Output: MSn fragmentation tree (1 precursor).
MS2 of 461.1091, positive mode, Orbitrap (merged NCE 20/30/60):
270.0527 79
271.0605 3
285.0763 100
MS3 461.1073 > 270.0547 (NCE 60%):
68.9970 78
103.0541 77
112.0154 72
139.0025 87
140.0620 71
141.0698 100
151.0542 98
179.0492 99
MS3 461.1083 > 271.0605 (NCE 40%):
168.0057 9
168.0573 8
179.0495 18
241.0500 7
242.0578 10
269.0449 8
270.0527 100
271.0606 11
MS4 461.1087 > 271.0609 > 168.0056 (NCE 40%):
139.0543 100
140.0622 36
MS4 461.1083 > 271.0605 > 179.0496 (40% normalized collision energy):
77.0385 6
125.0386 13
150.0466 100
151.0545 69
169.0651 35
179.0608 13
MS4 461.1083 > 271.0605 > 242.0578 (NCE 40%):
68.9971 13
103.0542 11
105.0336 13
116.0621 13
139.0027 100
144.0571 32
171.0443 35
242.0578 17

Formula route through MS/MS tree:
C22H21O11+ -(C7H10O6)-> C15H11O5+ -(CHO)-> C14H10O4+
ADDUCT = [M+H]+
FORMULA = C22H20O11
CLASS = Phenylpropanoids and polyketides > Flavonoids > Flavonoid glycosides
SMILES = COc1c(OC2OC(C(=O)O)C(O)C(O)C2O)cc(O)c2c(=O)cc(-c3ccccc3)oc12
NAME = Wogonoside
